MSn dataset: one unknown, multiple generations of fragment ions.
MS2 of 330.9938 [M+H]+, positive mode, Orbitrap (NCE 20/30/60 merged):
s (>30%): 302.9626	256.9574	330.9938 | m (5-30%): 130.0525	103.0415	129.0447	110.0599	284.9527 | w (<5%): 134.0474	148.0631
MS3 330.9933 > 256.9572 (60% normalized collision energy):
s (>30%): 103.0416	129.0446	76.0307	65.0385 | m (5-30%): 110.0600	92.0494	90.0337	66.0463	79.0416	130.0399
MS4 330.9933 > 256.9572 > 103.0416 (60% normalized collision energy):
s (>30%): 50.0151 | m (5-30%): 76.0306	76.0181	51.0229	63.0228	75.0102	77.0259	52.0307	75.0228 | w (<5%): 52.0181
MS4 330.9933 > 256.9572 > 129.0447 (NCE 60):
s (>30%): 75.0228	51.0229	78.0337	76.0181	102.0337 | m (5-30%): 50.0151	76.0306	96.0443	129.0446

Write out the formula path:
C11H12IN2O2+ -(C3H6O2)-> C8H6IN2+ -(HI)-> C8H5N2+
Determine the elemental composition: C11H11IN2O2. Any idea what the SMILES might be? CCOC(=O)c1nc2cc(C)ccn2c1I.
